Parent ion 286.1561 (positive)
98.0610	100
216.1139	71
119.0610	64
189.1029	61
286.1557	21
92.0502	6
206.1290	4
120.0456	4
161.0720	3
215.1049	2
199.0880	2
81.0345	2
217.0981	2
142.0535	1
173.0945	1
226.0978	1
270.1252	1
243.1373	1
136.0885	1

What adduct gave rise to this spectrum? [M+H]+. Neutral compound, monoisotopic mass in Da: 285.1477. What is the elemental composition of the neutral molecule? C16H19N3O2. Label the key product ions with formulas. 216.1139 C12H14N3O+, 120.0456 C7H6NO+, 92.0502 C6H6N+. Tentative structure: CCc1cc(=O)[nH]c(-c2cccc(NC(=O)C(C)C)c2)n1. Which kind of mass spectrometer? Bruker timsTOF Pro 2. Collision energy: 40 eV. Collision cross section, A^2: 172.6.
